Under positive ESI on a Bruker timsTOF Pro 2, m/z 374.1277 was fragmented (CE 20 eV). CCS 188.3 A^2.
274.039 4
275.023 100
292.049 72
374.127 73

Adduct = [M+H]+
Neutral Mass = 373.1193
Formula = C19H20ClN3O3
Precursor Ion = C19H21ClN3O3+
Fragments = 292.049 C13H11ClN3O3+, 275.023 C13H8ClN2O3+, 274.039 C13H9ClN3O2+
Groups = amide; benzene ring; pyridine; aryl chloride
Smiles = Clc1ccc(NC(=O)c2cc[nH]c(=O)c2)cc1C(=O)NC1CCCCC1
